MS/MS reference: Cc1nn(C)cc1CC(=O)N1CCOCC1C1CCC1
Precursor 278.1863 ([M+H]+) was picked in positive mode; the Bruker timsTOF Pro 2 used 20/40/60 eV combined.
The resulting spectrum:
s (> 30 %):
109.0764 [C6H9N2+]; 278.1869 [C15H24N3O2+]
m (5–30 %):
137.0713 [C7H9N2O+]; 142.1231 [C8H16NO+]
w (≤ 5 %):
68.0500 [C4H6N+]; 180.1136 [C9H14N3O+]; 250.1556 [C13H20N3O2+]
